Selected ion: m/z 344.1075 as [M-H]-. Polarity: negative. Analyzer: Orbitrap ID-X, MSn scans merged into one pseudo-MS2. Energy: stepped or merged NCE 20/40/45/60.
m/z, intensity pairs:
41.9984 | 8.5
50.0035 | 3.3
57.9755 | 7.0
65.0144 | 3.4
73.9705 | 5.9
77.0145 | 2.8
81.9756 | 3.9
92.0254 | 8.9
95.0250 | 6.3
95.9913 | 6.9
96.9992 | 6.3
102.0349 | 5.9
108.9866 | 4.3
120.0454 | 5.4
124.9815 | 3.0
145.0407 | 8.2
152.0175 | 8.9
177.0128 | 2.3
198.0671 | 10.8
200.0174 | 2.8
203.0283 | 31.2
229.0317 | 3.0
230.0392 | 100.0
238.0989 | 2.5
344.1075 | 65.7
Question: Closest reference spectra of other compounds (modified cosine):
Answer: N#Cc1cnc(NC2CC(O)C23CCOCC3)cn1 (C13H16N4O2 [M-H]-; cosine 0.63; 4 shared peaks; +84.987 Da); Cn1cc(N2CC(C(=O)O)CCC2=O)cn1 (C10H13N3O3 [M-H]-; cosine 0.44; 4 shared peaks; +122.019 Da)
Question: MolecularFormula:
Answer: C17H19N3O3S
Question: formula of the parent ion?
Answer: C17H18N3O3S-
Question: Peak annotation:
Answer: 230.0392 C11H8N3OS-, 198.0671 C11H8N3O-, 120.0454 C7H6NO-, 108.9866 C4HN2S-, 102.0349 C7H4N-, 95.9913 C4H2NS-, 92.0254 C4H2N3-, 41.9984 CNO-
Question: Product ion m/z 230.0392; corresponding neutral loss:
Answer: C6H10O2
Question: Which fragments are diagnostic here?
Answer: 41.9984 = cyanate
Question: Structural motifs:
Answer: ester; amide; thioether; benzene ring
Question: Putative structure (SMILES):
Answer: CCOC(=O)CCCSc1ccc(NC(=O)c2ccccc2)nn1
